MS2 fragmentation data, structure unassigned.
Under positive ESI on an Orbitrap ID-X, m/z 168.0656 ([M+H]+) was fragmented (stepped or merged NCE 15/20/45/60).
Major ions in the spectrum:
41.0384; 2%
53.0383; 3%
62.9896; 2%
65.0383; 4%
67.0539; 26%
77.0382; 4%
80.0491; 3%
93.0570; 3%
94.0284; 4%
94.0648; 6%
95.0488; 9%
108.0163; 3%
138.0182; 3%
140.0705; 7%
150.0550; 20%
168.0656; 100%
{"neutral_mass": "167.0582", "precursor_ion": "C8H10NO3+", "fragments": "150.0550 C8H8NO2+, 140.0705 C7H10NO2+, 94.0648 C6H8N+, 94.0284 C5H4NO+, 80.0491 C5H6N+", "neutral_losses": "H2O (water) to 150.0550, CO (carbon monoxide) to 140.0705, C3H6O2 (C3H6O2 (methyl acetate or propionic acid)) to 94.0284", "formula": "C8H9NO3", "rdbe": "5", "groups": "carboxylic acid, pyridine", "smiles": "CCc1c[nH]c(=O)c(C(=O)O)c1"}
